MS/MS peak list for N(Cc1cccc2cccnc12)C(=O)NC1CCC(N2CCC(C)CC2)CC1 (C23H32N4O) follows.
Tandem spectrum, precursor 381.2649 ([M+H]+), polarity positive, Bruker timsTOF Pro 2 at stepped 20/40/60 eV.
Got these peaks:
223.1815  100% "C13H23N2O+" / 142.0661  24% "C10H8N+" / 381.2664  14% "C23H33N4O+" / 100.1127  13% "C6H14N+" / 159.0926  8% "C10H11N2+"
185.0719  4% "C11H9N2O+" / 81.0704  3% "C6H9+"
CCS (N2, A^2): 194.7
